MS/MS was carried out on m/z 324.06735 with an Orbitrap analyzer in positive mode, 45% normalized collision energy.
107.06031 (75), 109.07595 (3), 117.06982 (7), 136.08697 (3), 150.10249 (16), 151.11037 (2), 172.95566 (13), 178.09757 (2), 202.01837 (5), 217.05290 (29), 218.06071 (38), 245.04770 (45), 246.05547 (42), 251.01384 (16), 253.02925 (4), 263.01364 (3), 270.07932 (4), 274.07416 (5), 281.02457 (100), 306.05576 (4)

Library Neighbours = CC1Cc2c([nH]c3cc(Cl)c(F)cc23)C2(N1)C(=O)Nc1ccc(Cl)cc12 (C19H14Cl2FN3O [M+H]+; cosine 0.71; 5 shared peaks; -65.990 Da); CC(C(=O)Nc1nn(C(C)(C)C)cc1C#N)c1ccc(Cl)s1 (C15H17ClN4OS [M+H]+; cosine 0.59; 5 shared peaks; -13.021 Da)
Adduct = [M+H]+
Neutral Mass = 323.0592
Formula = C15H15Cl2N3O
Fragments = 281.02457 C13H11Cl2N2O+, 245.04770 C13H10ClN2O+, 107.06031 C6H7N2+
Smiles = Cc1cnc(C(=CN(C)C)C(=O)c2ccc(Cl)cc2Cl)[nH]1
